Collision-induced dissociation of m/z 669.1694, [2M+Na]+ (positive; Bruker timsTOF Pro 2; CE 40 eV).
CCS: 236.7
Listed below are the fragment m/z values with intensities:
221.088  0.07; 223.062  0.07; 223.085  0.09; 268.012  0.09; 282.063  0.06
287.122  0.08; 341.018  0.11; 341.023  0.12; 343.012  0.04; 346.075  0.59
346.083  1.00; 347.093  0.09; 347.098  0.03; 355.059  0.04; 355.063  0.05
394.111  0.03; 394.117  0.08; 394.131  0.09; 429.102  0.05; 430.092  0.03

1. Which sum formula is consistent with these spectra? C15H15F2N3OS
2. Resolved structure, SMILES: Cc1ncsc1CNC(=O)N1CCc2c(F)cc(F)cc2C1
3. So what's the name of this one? 5,7-difluoro-N-[(4-methyl-1,3-thiazol-5-yl)methyl]-1,2,3,4-tetrahydroisoquinoline-2-carboxamide
